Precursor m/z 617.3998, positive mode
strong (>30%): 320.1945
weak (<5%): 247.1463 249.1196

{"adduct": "[2M+Na]+", "neutral_mass": "297.2052", "formula": "C15H27N3O3", "fragments": "320.1945 C15H27N3NaO3+", "instrument": "Bruker timsTOF Pro 2", "collision_energy": "20/40/60 eV combined", "ccs": "240.2"}
